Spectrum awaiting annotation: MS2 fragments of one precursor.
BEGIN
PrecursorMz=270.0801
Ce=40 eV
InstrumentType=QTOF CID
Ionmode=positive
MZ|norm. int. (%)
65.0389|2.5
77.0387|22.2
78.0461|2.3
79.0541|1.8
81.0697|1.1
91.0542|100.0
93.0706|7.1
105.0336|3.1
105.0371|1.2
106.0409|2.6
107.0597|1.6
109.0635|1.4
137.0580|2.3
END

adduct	[M+H-H2O]+
neutral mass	287.0827
precursor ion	C12H16NO4S+
diagnostic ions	77.0387 = phenyl
formula	C12H17NO5S
groups	carboxylic acid, methoxy, sulfonamide, benzene ring
smiles	COc1ccc(C)cc1S(=O)(=O)NCCCC(=O)O
